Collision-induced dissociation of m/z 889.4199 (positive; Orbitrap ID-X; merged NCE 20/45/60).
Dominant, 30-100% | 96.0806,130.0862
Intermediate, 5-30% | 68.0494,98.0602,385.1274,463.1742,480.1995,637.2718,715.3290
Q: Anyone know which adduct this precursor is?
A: [M+H]+
Q: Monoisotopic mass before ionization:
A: 888.4134
Q: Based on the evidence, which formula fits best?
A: C49H54F2N8O6
Q: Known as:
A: Ledipasvir
Q: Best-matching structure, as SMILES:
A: COC(=O)NC(C(=O)N1CC2(CC2)CC1c1ncc(-c2ccc3c(c2)C(F)(F)c2cc(-c4ccc5nc(C6C7CCC(C7)N6C(=O)C(NC(=O)OC)C(C)C)[nH]c5c4)ccc2-3)[nH]1)C(C)C
